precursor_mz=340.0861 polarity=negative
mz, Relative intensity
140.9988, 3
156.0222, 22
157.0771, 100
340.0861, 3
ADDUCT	[M-H]-
FORMULA	C18H16ClN3O2
SMILES	c1(Cl)ccc(OC)c(NC(=O)Nc2cc(C)nc3ccccc23)c1
INSTRUMENT	Orbitrap ID-X
COLLISION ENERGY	NCE 15
